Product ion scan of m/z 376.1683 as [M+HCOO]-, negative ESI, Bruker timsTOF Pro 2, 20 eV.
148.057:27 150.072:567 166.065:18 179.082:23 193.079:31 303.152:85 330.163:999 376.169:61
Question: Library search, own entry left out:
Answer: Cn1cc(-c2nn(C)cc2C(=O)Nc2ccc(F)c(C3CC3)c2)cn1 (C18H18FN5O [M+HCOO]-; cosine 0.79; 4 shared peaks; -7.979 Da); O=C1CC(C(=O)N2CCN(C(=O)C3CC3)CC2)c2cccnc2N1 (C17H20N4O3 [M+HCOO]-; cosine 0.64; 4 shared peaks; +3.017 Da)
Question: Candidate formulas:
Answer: C18H22FN3O2 (+1.5 ppm), C8H20F3N9O2 (+2.7 ppm), C10H26FN5O4S (+3.5 ppm), C10H21N9O4 (-4.7 ppm), C12H27ClFN3O4 (+8.1 ppm); 34 CHNOPSFCl formulas within 10 ppm
Question: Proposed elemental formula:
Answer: C18H22FN3O2
Question: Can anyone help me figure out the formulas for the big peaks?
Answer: 330.163 C18H21FN3O2-, 303.152 C17H20FN2O2-, 193.079 C10H10FN2O-, 150.072 C9H9FN-
Question: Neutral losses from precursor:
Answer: CH2O2 (formic acid from the adduct) to 330.163
Question: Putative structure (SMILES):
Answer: CCC(NC(=O)NC1CC1c1cccc(F)c1)c1c(C)noc1C
Question: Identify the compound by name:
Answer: 1-[1-(3,5-dimethyl-1,2-oxazol-4-yl)propyl]-3-[(1R,2S)-2-(3-fluorophenyl)cyclopropyl]urea
